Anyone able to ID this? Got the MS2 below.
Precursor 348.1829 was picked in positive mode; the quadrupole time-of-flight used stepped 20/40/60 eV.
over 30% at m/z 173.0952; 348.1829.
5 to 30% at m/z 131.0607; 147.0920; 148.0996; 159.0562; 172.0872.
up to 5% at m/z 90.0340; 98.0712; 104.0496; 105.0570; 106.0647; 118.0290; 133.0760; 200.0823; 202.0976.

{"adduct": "[M+H]+", "formula": "C20H21N5O", "name": "1-[4-(3,5-dimethyl-1H-1,2,4-triazol-1-yl)benzoyl]-4-methyl-1,2,3,4-tetrahydroquinoxaline", "smiles": "c12ccccc1N(C(=O)c1ccc(-n3nc(C)nc3C)cc1)CCN2C"}
